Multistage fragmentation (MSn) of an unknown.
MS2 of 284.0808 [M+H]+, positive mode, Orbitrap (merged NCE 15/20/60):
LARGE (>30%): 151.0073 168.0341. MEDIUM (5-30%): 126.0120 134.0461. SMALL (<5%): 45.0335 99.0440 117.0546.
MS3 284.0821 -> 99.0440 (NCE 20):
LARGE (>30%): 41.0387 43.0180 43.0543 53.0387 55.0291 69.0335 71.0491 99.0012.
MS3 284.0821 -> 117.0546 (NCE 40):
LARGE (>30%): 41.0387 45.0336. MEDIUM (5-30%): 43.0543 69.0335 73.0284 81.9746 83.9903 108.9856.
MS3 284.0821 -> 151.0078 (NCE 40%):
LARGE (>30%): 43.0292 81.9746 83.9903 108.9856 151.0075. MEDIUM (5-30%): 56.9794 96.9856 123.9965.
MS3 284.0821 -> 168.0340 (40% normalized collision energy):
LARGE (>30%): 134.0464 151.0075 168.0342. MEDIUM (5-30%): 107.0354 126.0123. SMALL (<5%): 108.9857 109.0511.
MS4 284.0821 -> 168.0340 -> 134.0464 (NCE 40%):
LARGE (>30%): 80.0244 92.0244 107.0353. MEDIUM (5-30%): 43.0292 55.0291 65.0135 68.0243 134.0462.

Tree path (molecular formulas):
C10H14N5O3S+ -(C5H7N5OS)-> C5H7O2+
C10H14N5O3S+ -(C5H5N5S)-> C5H9O3+
C10H14N5O3S+ -(C5H11NO3)-> C5H3N4S+
C10H14N5O3S+ -(C5H8O3)-> C5H6N5S+ -(H2S)-> C5H4N5+
Molecular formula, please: C10H13N5O3S
Molecular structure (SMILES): Nc1nc(S)c2ncn(C3CC(O)C(CO)O3)c2n1
